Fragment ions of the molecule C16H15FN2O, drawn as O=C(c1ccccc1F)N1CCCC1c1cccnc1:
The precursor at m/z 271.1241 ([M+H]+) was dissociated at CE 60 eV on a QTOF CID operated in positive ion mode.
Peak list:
> 30 %: 95.0298 [C6H4F+],123.0249 [C7H4FO+]
5–30 %: 74.0162,75.0240,80.0505,117.0583
≤ 5 %: 93.0579,118.0655 [C8H8N+],119.0612,130.0661,145.0772,147.0924
